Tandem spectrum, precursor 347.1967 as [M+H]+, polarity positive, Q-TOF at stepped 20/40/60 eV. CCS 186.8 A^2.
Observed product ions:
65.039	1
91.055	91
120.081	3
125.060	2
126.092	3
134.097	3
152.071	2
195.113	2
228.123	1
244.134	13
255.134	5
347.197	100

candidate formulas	C19H26N2O4 (+0.5 ppm), C15H30F3O3P (+2.8 ppm), C9H28Cl2N10 (+5.4 ppm), C15H22N8O2 (+8.2 ppm); 39 CHNOPSFCl formulas within 10 ppm
formula	C19H26N2O4
name	methyl (2S)-2-({7-benzyl-2-oxa-7-azaspiro[4.4]nonan-9-yl}formamido)propanoate
smiles	c1ccccc1CN1CC(C(=O)NC(C)C(=O)OC)C2(CCOC2)C1
